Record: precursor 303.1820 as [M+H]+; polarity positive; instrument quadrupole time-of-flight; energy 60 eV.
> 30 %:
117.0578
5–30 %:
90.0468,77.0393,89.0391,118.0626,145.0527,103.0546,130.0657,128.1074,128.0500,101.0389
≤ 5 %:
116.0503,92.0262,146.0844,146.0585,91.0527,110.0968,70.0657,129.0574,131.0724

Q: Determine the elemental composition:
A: C16H22N4O2
Q: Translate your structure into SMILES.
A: COc1cccc(-n2cc(CN3CC(C)OC(C)C3)nn2)c1
